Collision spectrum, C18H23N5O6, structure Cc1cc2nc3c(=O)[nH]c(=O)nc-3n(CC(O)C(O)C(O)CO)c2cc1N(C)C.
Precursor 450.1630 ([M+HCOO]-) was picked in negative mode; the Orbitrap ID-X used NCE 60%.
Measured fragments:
41.9980:4.0 44.9977:3.6 59.0133:61.6
71.0132:5.8 101.0237:3.9 226.0485:5.0
227.0565:100.0 241.0722:13.2 241.1080:3.4
242.0800:56.9 254.0674:3.8 256.0829:10.1
270.0985:9.1 271.1063:15.7 284.1139:2.9
286.1300:14.8
